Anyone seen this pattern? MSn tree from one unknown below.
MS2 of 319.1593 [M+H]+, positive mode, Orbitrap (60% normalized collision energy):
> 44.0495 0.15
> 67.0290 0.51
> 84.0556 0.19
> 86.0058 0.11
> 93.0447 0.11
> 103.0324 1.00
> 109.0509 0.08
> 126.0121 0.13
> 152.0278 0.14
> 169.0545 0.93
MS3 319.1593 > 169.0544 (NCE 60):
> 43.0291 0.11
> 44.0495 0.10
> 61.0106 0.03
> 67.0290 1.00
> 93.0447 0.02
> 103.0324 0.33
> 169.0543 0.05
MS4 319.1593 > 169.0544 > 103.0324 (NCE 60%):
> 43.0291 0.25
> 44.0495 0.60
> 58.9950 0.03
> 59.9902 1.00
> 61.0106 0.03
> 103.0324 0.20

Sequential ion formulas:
C16H23N4OS+ -(C10H14O)-> C6H9N4S+
FORMULA: C16H22N4OS
SMILES: c1c(N)nc(SCCOc2cc(C)ccc2C(C)C)nc1N
